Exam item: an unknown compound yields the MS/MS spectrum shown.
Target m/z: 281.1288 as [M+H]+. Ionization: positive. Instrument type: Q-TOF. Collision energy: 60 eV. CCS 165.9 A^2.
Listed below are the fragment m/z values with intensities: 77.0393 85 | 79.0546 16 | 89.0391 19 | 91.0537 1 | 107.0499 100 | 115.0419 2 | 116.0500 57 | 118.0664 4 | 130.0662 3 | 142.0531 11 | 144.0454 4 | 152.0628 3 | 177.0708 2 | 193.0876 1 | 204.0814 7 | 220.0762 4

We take [M+H]+, so the intact neutral weighs 281.1288 - 1.0073 = 280.1215 Da.
My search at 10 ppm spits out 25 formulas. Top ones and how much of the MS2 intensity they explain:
C17H16N2O2 +1.2 ppm, 100%
C14H17FN2O3 -2.8 ppm, 98%
C10H13FN8O +6.7 ppm, 100%
Coverage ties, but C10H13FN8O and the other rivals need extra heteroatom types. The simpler C17H16N2O2 is right (+1.2 ppm; RDBE 11).
Candidate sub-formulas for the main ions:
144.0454 C9H6NO+, loss of C8H11NO
142.0531 C9H6N2+, loss of C8H11O2
116.0500 C8H6N+, loss of C9H11NO2
107.0499 C7H7O+, loss of C10H10N2O
89.0391 C7H5+, loss of C10H12N2O2
79.0546 C6H7+, loss of C11H10N2O2
77.0393 C6H5+, loss of C11H12N2O2; phenyl
Annotated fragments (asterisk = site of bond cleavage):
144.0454 *C(=O)c1cccc2[nH]ccc12
116.0500 *c1cccc2[nH]ccc12
107.0499 *Cc1cccc(O)c1
89.0391 *Cc1cccc(*)c1
Verdict: c1c(O)cccc1CN(C)C(=O)c1cccc2[nH]ccc12 (formula C17H16N2O2).
